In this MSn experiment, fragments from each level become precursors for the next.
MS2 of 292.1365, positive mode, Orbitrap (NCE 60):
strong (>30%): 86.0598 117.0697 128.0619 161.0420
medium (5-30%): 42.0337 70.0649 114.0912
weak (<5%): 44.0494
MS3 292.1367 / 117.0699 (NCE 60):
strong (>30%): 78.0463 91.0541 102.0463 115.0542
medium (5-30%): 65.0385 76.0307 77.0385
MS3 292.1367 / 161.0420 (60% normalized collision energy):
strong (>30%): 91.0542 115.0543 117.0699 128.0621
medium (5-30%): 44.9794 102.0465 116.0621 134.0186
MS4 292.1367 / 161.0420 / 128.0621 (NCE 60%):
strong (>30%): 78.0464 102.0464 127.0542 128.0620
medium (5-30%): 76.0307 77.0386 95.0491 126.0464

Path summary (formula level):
C16H22NO2S+, minus C6H13NO2 gives C10H9S+, minus HS gives C10H8+
ADDUCT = [M+H]+
FORMULA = C16H21NO2S
NAME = Edonerpic
SMILES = OC1CN(CCCOCCc2ccc3sccc3c2)C1
